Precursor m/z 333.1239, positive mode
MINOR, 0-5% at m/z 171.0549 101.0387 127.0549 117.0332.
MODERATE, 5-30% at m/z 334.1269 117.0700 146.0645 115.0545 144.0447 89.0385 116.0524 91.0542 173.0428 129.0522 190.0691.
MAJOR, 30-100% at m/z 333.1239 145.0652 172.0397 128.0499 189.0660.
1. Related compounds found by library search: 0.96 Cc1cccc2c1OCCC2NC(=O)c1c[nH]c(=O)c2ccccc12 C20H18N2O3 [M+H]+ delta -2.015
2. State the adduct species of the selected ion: [M+H]+
3. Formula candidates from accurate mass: C20H16N2O3 (+1.6 ppm), C18H18F2N2S (+2.3 ppm), C16H22ClFO4 (-7.4 ppm), C13H21FN4OS2 (+7.7 ppm), C13H21N2O6P (+8.7 ppm); 73 CHNOPSFCl formulas within 10 ppm
4. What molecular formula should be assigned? C20H16N2O3
5. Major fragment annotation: 189.0660 C10H9N2O2+; 172.0397 C10H6NO2+; 145.0652 C10H9O+; 128.0499 C9H6N+; 117.0700 C9H9+
6. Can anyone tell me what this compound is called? N-[1-(1-benzofuran-2-yl)ethyl]-1-oxo-1,2-dihydroisoquinoline-4-carboxamide
7. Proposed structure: CC(NC(=O)c1c[nH]c(=O)c2ccccc12)c1cc2ccccc2o1
8. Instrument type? Bruker timsTOF Pro 2
9. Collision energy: 20/40/60 eV combined
10. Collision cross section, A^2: 184.0
